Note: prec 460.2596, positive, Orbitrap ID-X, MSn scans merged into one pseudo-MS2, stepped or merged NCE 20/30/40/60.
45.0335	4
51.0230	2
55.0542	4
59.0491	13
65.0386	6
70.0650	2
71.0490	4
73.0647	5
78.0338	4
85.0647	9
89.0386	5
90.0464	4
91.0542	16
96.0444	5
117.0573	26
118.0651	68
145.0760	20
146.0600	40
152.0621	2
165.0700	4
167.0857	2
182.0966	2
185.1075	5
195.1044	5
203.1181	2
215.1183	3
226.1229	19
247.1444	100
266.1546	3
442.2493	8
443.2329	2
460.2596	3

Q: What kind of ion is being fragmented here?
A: [M+H]+
Q: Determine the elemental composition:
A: C28H33N3O3
Q: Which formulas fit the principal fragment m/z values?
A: 247.1444 C14H19N2O2+; 146.0600 C9H8NO+; 118.0651 C8H8N+
Q: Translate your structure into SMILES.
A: COCc1ccc(-c2ccc(N(CC(N)C(C)OC)C(=O)C3CC3c3ccccn3)cc2)cc1
